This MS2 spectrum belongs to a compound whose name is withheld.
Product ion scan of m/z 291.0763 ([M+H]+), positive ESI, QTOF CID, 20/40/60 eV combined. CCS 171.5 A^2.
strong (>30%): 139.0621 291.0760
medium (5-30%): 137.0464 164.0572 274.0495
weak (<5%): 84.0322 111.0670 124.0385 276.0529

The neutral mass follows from [M+H]+ as 291.0763 - 1.0073 = 290.0690 Da.
Elemental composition C12H11ClN6O (+2.5 ppm, RDBE 10), picked from 58 formulas within 10 ppm.
Reading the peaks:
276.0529 C11H9ClN6O+, loss of a methyl radical (CH3)
274.0495 C12H9ClN5O+, loss of ammonia (H3N)
164.0572 C6H6N5O+, loss of C6H6ClN
111.0670 C4H7N4+, loss of C8H5ClN2O
The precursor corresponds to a C12H11ClN6O species with structure CNc1n[nH]c(N)c1-c1nc(-c2cccc(Cl)c2)no1.
